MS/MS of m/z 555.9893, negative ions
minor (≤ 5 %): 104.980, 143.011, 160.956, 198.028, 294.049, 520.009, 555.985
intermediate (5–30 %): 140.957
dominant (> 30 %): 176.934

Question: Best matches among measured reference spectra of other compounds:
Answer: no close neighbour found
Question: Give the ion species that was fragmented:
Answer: [M+Cl]-
Question: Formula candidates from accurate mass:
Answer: C14H11ClF6N7O4P (-0.7 ppm), C12H14ClF6N5O7S (-1.5 ppm), C17H16NO16P (-1.5 ppm), C20H16Cl2F3N3O4S (+1.6 ppm); 291 CHNOPSFCl formulas within 5 ppm
Question: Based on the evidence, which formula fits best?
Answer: C20H16Cl2F3N3O4S
Question: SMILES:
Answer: c1(F)cc(-c2cn(C3C(O)C(CO)OC(Sc4ccc(Cl)c(Cl)c4)C3O)nn2)cc(F)c1F
Question: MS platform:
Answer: Orbitrap ID-X, MSn scans merged into one pseudo-MS2
Question: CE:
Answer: merged NCE 20/30/40/60
